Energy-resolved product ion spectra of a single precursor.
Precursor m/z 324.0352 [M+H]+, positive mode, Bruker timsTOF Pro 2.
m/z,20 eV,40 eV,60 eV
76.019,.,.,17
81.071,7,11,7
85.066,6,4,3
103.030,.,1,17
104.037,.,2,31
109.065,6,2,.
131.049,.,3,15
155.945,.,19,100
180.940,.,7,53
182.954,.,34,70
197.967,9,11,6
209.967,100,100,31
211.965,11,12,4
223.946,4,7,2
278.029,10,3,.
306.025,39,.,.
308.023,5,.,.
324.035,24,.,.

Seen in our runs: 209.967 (C7H5BrN3+) tops the low-energy scan, 155.945 (C5H3BrN+) tops the high-energy scan.
1. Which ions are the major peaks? 306.025 C13H13BrN3O+; 278.029 C12H13BrN3+; 209.967 C7H5BrN3+; 197.967 C6H5BrN3+; 182.954 C6H4BrN2+; 180.940 C6H2BrN2+; 155.945 C5H3BrN+; 104.037 C6H4N2+
2. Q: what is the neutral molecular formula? C13H14BrN3O2
3. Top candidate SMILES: C(CNc1ncc(Br)cc1C#N)(CC(=O)O)C1CC1
4. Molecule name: 4-[(5-bromo-3-cyanopyridin-2-yl)amino]-3-cyclopropylbutanoic acid
